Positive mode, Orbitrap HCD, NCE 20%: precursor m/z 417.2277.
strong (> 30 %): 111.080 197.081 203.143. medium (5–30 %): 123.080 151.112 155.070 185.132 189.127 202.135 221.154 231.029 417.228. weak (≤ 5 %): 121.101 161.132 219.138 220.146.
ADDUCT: [M+H-H2O]+
FORMULA: C24H34O7
NAME: Verrucosidinol
SMILES: COc1c(C)c(C(C)(O)C(O)C(C)=CC(C)=CC2(C)OC(C)C3(C)OC23)oc(=O)c1C
